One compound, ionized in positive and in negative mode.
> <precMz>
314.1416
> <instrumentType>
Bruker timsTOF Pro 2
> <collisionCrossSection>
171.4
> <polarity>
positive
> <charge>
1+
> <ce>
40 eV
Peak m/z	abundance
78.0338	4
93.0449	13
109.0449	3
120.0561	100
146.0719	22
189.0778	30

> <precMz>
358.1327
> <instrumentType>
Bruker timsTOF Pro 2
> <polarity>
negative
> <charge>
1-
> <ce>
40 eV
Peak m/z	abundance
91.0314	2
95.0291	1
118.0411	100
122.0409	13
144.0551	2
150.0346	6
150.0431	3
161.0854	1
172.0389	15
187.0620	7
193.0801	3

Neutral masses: 313.1343 from 314.1416 as [M+H]+, 313.1345 from 358.1327 as [M+HCOO]-.
FORMULA	C16H16FN5O
FRAGMENTS	from the [M+HCOO]- precursor, 193.0801 C10H10FN2O-, 187.0620 C9H7N4O-, 122.0409 C7H5FN-, 118.0411 C6H4N3-
SMILES	c12ccccn1c(C(C)NC(=O)NCc1ccc(F)cc1)nn2
